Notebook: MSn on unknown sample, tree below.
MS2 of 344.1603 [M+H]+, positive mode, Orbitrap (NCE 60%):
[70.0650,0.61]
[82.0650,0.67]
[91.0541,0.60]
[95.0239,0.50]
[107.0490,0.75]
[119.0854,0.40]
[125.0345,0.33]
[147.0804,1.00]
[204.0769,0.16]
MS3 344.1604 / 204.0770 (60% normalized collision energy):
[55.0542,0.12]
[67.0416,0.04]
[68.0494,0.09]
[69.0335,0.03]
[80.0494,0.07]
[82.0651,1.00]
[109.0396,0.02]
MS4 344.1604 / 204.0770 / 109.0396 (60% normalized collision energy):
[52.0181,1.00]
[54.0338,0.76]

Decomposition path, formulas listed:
C18H22N3O4+, minus C8H12O2 gives C10H10N3O2+, minus C5H5NO gives C5H5N2O+
1. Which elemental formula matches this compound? C18H21N3O4
2. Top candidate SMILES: CCOc1ccc(C2CCCN2C(=O)Cn2ccc(C(=O)O)n2)cc1
